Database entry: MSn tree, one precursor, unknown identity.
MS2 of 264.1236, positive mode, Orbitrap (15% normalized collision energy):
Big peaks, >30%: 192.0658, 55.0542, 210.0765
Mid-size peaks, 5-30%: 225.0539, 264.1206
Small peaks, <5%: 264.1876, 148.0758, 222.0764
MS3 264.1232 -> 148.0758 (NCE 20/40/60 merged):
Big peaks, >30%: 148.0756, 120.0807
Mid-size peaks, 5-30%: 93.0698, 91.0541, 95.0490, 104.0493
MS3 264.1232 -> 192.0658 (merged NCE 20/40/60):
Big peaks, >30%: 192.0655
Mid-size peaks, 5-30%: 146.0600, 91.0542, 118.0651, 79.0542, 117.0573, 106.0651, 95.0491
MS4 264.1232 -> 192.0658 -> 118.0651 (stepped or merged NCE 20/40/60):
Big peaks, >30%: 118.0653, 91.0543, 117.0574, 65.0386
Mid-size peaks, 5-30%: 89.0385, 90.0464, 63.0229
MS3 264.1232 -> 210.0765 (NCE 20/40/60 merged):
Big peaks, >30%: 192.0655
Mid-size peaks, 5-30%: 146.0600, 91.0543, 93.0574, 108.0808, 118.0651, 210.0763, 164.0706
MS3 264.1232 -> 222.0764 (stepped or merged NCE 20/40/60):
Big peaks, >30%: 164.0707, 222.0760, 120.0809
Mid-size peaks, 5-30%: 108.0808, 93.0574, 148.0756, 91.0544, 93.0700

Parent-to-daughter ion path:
C14H18NO4+ -(C5H8O3)-> C9H10NO+
C14H18NO4+ -(C4H8O)-> C10H10NO3+ -(C2H2O3)-> C8H8N+
C14H18NO4+ -(C4H6)-> C10H12NO4+
C14H18NO4+ -(C3H6)-> C11H12NO4+
adduct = [M+H]+
formula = C14H17NO4
smiles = Cc1ccc(C(=O)O)cc1NC(=O)COCC1CC1
